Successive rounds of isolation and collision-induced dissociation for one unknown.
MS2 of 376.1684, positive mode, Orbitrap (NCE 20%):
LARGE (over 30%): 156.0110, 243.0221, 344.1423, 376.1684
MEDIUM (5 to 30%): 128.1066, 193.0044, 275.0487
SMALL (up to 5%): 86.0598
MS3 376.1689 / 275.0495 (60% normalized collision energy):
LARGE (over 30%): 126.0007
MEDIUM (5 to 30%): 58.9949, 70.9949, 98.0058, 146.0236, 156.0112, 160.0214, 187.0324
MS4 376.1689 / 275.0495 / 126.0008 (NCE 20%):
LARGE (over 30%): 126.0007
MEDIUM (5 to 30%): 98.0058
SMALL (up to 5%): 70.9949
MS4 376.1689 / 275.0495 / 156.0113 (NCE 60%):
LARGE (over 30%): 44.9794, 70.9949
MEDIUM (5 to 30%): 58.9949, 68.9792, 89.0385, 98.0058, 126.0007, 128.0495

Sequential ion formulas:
C19H26N3O3S+, minus C6H15N gives C13H11N2O3S+, minus C8H7NO2 gives C5H4NOS+
C19H26N3O3S+, minus C6H15N gives C13H11N2O3S+, minus C7H5NO gives C6H6NO2S+
Precursor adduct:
[M+H]+
Elemental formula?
C19H25N3O3S
Structure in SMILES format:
CCCN(CCC)C(=O)c1ccc(NC(=O)c2scnc2COC)cc1
